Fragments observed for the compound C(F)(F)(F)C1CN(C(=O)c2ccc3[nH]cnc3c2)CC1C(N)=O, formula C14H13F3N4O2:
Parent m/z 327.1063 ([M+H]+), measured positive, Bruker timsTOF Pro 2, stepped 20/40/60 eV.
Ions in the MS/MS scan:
BIG PEAKS (30-100%): m/z 117.045 [C7H5N2+]	145.040 [C8H5N2O+]
MID-SIZE PEAKS (5-30%): m/z 90.034	327.108 [C14H14F3N4O2+]
SMALL PEAKS (0-5%): m/z 121.076	177.063
